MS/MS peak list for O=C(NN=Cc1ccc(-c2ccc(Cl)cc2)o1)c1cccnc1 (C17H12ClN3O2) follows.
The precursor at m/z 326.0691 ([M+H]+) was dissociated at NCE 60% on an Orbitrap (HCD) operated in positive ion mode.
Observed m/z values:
51.0228 3 C4H3+
53.0384 3
56.0493 2
78.0335 32 C5H4N+
79.0413 26 C5H5N+
80.0491 87 C5H6N+
93.0445 7 C5H5N2+
94.0285 5 C5H4NO+
96.0441 17 C5H6NO+
105.0444 18 C6H5N2+
106.0285 23 C6H4NO+
121.0393 38 C6H5N2O+
123.0550 11 C6H7N2O+
138.9942 3
148.0503 15 C7H6N3O+
149.0151 100 C9H6Cl+
204.0212 2 C11H7ClNO+
206.0364 3 C11H9ClNO+
